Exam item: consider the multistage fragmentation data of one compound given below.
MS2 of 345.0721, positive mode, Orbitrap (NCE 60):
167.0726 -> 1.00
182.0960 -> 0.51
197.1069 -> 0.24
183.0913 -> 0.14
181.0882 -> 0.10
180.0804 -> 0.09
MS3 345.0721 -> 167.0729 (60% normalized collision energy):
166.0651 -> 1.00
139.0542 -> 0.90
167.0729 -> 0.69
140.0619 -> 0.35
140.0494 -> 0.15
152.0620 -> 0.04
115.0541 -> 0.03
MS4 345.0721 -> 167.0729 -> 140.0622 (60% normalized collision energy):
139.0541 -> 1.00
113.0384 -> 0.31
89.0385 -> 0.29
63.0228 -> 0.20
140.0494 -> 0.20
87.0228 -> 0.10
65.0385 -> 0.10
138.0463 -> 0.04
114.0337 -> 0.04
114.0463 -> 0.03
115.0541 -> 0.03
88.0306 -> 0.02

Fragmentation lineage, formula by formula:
C17H17N2O2S2+ -(C5H8NO2S2)-> C12H9N+ -(CHN)-> C11H8+
Adduct: [M+H]+. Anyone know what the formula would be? C17H16N2O2S2. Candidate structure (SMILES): Cc1cccc(-c2ncccc2CNS(=O)(=O)c2cccs2)c1. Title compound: N-{[2-(3-METHYLPHENYL)PYRIDIN-3-YL]METHYL}THIOPHENE-2-SULFONAMIDE.
